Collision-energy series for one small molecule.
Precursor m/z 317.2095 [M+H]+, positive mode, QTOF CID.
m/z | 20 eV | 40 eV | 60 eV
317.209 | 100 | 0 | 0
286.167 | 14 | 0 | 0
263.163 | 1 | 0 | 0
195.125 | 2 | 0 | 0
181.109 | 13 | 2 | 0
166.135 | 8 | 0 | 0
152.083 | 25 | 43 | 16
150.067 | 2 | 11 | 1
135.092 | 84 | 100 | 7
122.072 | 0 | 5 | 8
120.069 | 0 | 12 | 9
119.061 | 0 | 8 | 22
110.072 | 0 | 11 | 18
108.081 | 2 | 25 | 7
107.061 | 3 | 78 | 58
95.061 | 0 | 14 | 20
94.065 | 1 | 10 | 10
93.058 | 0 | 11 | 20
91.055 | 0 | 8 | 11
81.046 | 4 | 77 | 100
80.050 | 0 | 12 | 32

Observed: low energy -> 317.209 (C16H25N6O+) base peak; high energy -> 81.046 (C4H5N2+) base peak.
Question: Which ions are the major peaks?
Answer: 286.167 C15H20N5O+, 181.109 C8H13N4O+, 152.083 C7H10N3O+, 150.067 C7H8N3O+, 135.092 C8H11N2+, 120.069 C7H8N2+, 119.061 C7H7N2+, 110.072 C5H8N3+
Question: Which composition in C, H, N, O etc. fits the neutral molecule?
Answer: C16H24N6O
Question: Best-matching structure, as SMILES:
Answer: c1(CN(C)CC2OCCC2c2ncn[nH]2)ccnn1CC1CC1
